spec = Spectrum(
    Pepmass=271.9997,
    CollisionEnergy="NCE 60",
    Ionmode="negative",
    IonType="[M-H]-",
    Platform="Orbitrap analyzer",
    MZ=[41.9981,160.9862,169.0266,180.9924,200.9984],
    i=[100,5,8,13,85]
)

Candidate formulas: C11H6F3NO2S (-0.6 ppm), C6H10ClFN3O4P (-4.3 ppm), C8H7F4NO3S (-4.8 ppm); 17 CHNOPSFCl formulas within 5 ppm. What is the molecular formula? C11H6F3NO2S. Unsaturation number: 8. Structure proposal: O=C1NC(=O)C(=Cc2cccc(C(F)(F)F)c2)S1. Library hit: TCS-PIM-1-4a.
